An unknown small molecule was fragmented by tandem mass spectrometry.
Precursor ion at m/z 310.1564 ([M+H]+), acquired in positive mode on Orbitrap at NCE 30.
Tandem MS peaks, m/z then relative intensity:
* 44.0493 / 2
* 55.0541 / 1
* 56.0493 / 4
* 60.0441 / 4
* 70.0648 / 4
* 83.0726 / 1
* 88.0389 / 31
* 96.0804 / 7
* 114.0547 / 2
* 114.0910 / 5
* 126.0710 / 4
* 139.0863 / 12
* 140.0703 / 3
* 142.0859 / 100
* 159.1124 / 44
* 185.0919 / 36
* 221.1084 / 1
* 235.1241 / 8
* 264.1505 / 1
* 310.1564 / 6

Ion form [M+H]+; neutral M computed as 310.1564 - 1.0073 = 309.1491.
Got 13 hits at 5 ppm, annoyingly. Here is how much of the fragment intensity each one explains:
C15H20FN3O3 +0.8 ppm, 100%
C12H21F2N3O4 -2.9 ppm, 100%
C9H21FN7O2P +4.2 ppm, 86%
C18H19N3O2 +4.5 ppm, 81%
Coverage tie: C15H20FN3O3 and C12H21F2N3O4. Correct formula C15H20FN3O3, mass error +0.8 ppm, RDBE 7.
Assigned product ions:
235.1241 C13H16FN2O+, loss of glycine (C2H5NO2)
185.0919 C8H13N2O3+, loss of C7H8FN
159.1124 C7H15N2O2+, loss of C8H6FNO
142.0859 C7H12NO2+, loss of C8H9FN2O
139.0863 C7H11N2O+, loss of C8H10FNO2
96.0804 C6H10N+, loss of C9H11FN2O3
88.0389 C3H6NO2+, loss of C12H15FN2O
Here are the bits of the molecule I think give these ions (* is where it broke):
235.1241 *CCC(CC*)NC(=O)Nc1cc(C)cc(F)c1
185.0919 *C(=O)NC1CCN(CC(=O)O)CC1
159.1124 *NC1CCN(CC(=O)O)CC1
142.0859 *C1CCN(CC(=O)O)CC1
Hence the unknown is Cc1cc(F)cc(NC(=O)NC2CCN(CC(=O)O)CC2)c1, corresponding to C15H20FN3O3.
